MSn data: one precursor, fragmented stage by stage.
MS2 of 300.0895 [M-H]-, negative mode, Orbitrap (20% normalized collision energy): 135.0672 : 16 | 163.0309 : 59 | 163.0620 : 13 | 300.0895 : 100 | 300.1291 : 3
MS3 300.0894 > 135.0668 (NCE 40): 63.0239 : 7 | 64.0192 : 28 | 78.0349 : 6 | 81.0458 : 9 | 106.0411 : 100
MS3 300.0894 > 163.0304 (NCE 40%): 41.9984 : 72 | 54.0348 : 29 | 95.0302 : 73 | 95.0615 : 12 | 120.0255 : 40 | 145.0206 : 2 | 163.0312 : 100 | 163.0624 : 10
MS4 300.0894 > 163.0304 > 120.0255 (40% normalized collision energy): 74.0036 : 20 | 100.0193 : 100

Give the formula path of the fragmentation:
C14H11FN5O2- -(C8H4FNO2)-> C6H7N4-
Based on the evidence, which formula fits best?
C14H12FN5O2
Structure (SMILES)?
Cc1cc(-c2nnc(NC(=O)c3ccc(F)cc3)o2)n(C)n1
